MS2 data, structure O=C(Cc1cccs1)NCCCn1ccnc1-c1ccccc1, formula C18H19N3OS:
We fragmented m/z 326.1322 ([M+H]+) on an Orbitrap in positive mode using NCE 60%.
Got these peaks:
182.063:366 145.076:311 126.037:521 125.005:444 97.010:999 58.065:152
